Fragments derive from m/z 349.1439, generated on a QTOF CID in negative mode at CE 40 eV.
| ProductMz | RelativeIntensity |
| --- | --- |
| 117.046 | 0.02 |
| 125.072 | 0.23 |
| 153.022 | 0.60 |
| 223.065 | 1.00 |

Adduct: [M-H]-
Neutral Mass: 350.1510
Formula: C17H23ClN4O2
Precursor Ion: C17H22ClN4O2-
Groups: amide; aniline nitrogen; benzene ring; aryl chloride
Name: N-(3-{[(5-tert-butyl-1,2,4-oxadiazol-3-yl)methyl]amino}-4-chlorophenyl)butanamide
Smiles: CCCC(=O)Nc1ccc(Cl)c(NCc2noc(C(C)(C)C)n2)c1
